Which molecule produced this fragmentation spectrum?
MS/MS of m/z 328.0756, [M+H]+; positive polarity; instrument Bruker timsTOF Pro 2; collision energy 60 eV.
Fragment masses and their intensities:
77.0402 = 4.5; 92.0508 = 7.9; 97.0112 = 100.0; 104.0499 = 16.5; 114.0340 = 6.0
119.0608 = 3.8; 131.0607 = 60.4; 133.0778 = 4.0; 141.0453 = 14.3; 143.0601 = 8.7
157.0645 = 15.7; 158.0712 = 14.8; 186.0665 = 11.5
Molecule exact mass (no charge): 327.0678
Precursor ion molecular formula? C16H14N3O3S+
Main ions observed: 158.0712 C9H8N3+; 104.0499 C7H6N+; 97.0112 C5H5S+
m/z 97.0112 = C5H5S+
What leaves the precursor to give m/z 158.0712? C7H6O3S
Which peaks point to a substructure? 77.0402 = phenyl
Write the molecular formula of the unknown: C16H13N3O3S
Number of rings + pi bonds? 12
Functional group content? carboxylic acid; amide; benzene ring; thiophene; pyrazole
Resolved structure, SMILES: c1cccc(NC(=O)Cc2cccs2)c1-n1ccc(C(=O)O)n1
Record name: 1-{2-[2-(thiophen-2-yl)acetamido]phenyl}-1H-pyrazole-3-carboxylic acid
